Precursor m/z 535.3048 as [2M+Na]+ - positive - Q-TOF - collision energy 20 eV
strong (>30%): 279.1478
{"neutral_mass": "256.1576", "formula": "C16H20N2O"}
